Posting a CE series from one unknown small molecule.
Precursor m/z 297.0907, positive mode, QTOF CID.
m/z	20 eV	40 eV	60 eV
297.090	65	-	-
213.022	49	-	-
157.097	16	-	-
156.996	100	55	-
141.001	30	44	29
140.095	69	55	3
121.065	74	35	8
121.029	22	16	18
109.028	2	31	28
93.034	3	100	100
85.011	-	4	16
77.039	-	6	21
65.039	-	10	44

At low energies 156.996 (C6H5O3S+) dominates the spectrum; 93.034 (C6H5O+) does so at high energies.
adduct: [M+H]+
fragments: 156.996 C6H5O3S+, 141.001 C6H5O2S+, 140.095 C7H12N2O+, 93.034 C6H5O+, 77.039 C6H5+, 65.039 C5H5+
formula: C13H16N2O4S
smiles: CC(C)c1noc(C(C)S(=O)(=O)c2ccc(O)cc2)n1
